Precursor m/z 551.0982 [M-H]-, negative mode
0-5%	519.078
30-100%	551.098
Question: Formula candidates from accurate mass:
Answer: C31H20O10 (-0.3 ppm), C29H19F3O8 (+4.1 ppm), C20H29F4O7PS2 (+4.8 ppm); 399 CHNOPSFCl formulas within 5 ppm
Question: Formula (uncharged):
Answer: C31H20O10
Question: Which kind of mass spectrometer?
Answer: Orbitrap ID-X
Question: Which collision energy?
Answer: NCE 20
